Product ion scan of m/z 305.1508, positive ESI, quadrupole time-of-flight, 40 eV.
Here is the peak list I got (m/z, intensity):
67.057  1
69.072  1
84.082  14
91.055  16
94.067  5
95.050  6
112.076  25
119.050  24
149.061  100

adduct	[M+H]+
formula	C16H20N2O4
smiles	O=C1CCCCC(C(=O)NCCc2ccc3c(c2)OCO3)N1
